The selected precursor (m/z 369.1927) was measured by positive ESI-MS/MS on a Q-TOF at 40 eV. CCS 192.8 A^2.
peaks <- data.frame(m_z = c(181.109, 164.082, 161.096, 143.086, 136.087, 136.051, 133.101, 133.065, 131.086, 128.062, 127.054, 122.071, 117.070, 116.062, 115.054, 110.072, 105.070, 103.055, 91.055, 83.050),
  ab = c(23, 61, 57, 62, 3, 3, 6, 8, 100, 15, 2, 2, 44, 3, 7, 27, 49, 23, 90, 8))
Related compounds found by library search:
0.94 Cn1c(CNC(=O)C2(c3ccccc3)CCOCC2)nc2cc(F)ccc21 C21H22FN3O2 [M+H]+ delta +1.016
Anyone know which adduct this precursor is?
[M+H]+
What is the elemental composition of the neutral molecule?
C20H24N4O3
Top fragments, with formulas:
143.086 C11H11+, 131.086 C10H11+, 91.055 C7H7+
SMILES:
Cn1cc(N2CCC(NC(=O)C3(c4ccccc4)CCOCC3)C2=O)cn1
